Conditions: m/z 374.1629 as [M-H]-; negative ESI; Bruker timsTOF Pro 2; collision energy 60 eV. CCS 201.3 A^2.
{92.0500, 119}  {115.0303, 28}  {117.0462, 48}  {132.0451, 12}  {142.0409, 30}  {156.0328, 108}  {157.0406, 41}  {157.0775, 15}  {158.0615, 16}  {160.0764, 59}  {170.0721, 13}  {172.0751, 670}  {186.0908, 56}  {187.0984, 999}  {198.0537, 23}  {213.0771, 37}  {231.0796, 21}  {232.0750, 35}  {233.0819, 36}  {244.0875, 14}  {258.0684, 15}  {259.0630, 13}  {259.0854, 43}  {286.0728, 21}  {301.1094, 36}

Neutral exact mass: 375.1695
State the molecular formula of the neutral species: C21H21N5O2
Assigned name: 4-cyclopropaneamido-N-[2-(3-ethyl-1H-1,2,4-triazol-5-yl)phenyl]benzamide
Deduced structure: CCc1n[nH]c(-c2ccccc2NC(=O)c2ccc(NC(=O)C3CC3)cc2)n1
